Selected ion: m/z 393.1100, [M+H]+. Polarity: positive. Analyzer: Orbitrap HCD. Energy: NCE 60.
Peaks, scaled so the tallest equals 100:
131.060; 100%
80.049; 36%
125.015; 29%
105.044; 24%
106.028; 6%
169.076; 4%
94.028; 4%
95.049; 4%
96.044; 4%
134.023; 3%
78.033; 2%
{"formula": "C21H17ClN4O2", "rdbe": "15", "smiles": "O=C(NCc1cccc(Cl)c1)c1cccn1Cc1nc(-c2ccccc2)no1"}
